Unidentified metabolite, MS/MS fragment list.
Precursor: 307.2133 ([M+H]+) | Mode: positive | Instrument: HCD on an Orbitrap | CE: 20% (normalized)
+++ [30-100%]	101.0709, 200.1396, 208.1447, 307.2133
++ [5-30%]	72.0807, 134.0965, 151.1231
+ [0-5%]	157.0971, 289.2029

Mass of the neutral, [M+H]+ basis: 307.2133 - 1.0073 = 306.2060 Da
Of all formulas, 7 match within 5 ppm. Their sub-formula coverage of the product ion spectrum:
C9H26N10S -0.8 ppm, 57%
C16H26N4O2 +1.5 ppm, 100%
C13H27FN4O3 -2.3 ppm, 70%
C11H27ClN8 +4.3 ppm, 24%
The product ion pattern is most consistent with C16H26N4O2 (mass error +1.5 ppm, RDBE 6).
The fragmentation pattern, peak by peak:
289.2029 C16H25N4O+, loss of water (H2O)
208.1447 C11H18N3O+, loss of C5H9NO
200.1396 C9H18N3O2+, loss of C7H9N
151.1231 C9H15N2+, loss of C7H12N2O2
134.0965 C9H12N+, loss of C7H15N3O2
101.0709 C4H9N2O+, loss of C12H18N2O
72.0807 C4H10N+, loss of C12H17N3O2; valine immonium
Answer: C16H26N4O2, C(NC(=O)C(N)C(C)C)C(=O)NCCN(C)c1ccccc1
